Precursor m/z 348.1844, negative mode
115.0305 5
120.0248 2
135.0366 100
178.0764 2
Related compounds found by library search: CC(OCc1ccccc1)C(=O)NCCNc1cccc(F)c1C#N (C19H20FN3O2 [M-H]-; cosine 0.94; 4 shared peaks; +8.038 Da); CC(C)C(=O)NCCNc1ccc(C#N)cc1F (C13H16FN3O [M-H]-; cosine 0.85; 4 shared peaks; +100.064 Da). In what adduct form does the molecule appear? [M-H]-. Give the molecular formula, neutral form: C17H24FN5O2. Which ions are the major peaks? 135.0366 C7H4FN2-; 115.0305 C7H3N2-. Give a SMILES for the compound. CN(CCN1CCOCC1)C(=O)NCCNc1cccc(F)c1C#N. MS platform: Bruker timsTOF Pro 2. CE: 40 eV. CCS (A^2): 181.6.
